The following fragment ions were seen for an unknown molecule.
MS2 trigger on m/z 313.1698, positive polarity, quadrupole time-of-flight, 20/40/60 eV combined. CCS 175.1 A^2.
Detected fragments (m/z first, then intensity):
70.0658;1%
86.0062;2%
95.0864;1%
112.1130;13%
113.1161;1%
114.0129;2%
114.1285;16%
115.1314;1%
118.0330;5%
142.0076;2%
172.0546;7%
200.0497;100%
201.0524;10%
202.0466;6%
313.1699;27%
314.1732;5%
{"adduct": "[M+H]+", "formula": "C14H24N4O2S", "smiles": "COCCn1cnnc1SCC(=O)N1C(C)CCCC1C"}
